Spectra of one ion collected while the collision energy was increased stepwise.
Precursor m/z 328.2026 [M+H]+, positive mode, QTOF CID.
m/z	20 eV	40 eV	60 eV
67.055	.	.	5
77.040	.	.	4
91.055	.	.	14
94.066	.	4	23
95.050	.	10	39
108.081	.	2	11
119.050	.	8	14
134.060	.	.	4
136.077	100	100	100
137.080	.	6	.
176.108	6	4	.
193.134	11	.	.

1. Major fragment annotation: 193.134 C11H17N2O+; 136.077 C8H10NO+; 119.050 C8H7O+; 108.081 C7H10N+; 95.050 C6H7O+; 94.066 C6H8N+; 91.055 C7H7+
2. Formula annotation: C19H25N3O2
3. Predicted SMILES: C1(NCc2cccc(C(=O)NCCC)c2)CCCc2oc(C)nc21
